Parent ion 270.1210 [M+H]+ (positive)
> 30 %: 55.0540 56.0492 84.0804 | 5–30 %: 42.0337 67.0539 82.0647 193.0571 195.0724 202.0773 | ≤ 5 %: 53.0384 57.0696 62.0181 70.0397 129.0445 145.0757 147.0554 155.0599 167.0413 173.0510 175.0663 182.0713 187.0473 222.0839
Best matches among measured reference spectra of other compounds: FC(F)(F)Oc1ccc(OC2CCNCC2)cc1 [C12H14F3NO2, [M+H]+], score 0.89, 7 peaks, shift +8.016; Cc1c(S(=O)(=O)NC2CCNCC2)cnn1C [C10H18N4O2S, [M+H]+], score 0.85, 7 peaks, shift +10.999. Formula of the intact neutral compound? C13H14F3N3. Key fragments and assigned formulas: 84.0804 C5H10N+; 56.0492 C3H6N+; 55.0540 C4H7+. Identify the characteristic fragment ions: 84.0804 = tetrahydropyridinium (piperidine type). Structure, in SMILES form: C1CC(n2c(C(F)(F)F)nc3ccccc32)CCN1. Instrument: Orbitrap ID-X. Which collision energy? NCE 60%.
